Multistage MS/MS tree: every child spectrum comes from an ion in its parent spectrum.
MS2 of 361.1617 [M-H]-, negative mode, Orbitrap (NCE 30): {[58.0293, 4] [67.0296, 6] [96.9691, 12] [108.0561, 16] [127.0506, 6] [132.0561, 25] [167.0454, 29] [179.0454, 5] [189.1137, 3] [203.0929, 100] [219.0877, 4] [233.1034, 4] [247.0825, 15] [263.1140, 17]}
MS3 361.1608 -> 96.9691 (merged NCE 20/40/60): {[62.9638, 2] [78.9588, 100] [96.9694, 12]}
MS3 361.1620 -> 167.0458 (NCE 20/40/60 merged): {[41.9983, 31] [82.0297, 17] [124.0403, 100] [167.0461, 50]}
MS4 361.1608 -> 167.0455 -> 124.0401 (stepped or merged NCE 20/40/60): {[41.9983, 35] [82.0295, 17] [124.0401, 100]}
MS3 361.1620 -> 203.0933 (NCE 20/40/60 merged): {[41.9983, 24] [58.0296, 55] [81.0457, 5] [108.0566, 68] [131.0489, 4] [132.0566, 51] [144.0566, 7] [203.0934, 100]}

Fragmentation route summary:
C16H21N6O4- -(C9H14N4O)-> C7H7N2O3- -(CHNO)-> C6H6NO2-
C16H21N6O4- -(C6H10N2O3)-> C10H11N4O-
- Provide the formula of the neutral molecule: C16H22N6O4
- Enter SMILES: NC(=O)C1CCCN1C(=O)C(Cc1cnc[nH]1)NC(=O)C1CCC(=O)N1
- Any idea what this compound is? protirelin
- Genus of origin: Homo
